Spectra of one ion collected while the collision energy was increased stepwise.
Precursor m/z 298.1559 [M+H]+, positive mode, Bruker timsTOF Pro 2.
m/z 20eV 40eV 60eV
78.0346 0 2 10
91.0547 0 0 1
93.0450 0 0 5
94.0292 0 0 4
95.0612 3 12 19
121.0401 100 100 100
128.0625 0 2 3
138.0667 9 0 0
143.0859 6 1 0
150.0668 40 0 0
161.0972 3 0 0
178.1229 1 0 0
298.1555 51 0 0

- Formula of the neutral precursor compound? C17H19N3O2
- Structure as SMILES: O=C(NCC1CCOC1c1ccccc1)Nc1cccnc1
